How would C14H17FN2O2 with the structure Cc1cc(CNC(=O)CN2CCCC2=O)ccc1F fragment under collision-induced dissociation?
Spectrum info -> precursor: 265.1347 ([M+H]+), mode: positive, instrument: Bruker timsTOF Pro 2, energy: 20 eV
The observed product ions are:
**HIGH (above 30% of base peak)** 126.0558, 123.0611, 98.0610
CCS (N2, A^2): 166.0
